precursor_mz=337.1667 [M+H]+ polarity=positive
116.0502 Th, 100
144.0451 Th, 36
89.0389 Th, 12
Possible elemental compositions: C13H26Cl2N6 (-0.5 ppm), C19H20N4O2 (+2.4 ppm), C9H21FN10OS (-3.1 ppm), C18H24O6 (+6.4 ppm), C16H24N4O2S (-7.7 ppm); 43 CHNOPSFCl formulas within 10 ppm
Composition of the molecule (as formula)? C19H20N4O2
Structure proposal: O=C(NCc1cccc(N2CCOCC2)n1)c1ccc2cc[nH]c2c1
Instrument: Bruker timsTOF Pro 2
Collision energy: 60 eV
Collision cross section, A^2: 183.4
